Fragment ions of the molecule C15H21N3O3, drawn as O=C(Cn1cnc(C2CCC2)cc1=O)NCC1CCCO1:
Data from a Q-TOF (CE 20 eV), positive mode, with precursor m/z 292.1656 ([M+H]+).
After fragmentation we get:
strong (>30%): 191.0823 [C10H11N2O2+] 292.1667 [C15H22N3O3+]
medium (5-30%): 163.0515 [C8H7N2O2+] 163.0876 [C9H11N2O+]
weak (<5%): 264.1349 [C13H18N3O3+] 142.0872 [C7H12NO2+]
